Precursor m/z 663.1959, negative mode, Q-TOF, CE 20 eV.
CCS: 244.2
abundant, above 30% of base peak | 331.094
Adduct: [2M-H]-
Neutral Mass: 332.1006
Formula: C14H18F2N2O3S
